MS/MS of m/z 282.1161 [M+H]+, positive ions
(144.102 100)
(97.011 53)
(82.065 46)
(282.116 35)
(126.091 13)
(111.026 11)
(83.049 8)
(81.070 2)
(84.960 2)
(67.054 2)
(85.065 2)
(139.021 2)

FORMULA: C14H19NO3S
FRAGMENTS: 144.102 C7H14NO2+; 126.091 C7H12NO+; 111.026 C6H7S+; 97.011 C5H5S+; 82.065 C5H8N+
SMILES: O=C(O)CC1CCN(C(=O)CCc2ccsc2)CC1
INSTRUMENT: Orbitrap ID-X
COLLISION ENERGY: NCE 20/30/60 merged
